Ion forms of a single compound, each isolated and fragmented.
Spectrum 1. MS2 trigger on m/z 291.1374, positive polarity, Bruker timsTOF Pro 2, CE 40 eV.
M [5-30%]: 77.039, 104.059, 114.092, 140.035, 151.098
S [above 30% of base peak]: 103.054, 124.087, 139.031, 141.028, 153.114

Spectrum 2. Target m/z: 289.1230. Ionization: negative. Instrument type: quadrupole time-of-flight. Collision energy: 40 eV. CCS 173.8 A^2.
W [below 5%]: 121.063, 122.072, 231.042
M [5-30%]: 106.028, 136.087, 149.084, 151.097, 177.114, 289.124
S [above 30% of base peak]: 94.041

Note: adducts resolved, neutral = 290.1301 from 291.1374 as [M+H]+; 290.1303 from 289.1230 as [M-H]-.
Give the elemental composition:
C15H19ClN4
Annotated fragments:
from the [M-H]- precursor, 177.114 C9H13N4-, 151.097 C7H11N4-, 149.084 C7H9N4-, 136.087 C7H10N3-, 94.041 C4H4N3-
Structure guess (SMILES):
CC(c1ccc(Cl)cc1)N1CCCC(c2nnc[nH]2)C1
